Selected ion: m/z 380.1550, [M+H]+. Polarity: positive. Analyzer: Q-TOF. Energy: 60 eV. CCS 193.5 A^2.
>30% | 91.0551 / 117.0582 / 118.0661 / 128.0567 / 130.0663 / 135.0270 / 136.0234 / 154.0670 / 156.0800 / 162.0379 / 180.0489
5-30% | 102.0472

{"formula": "C20H21N5OS", "groups": "amide, benzene ring, thiazole", "smiles": "O=C(c1scnc1C1CCCC1)N1CCc2c(nnn2-c2ccccc2)C1"}
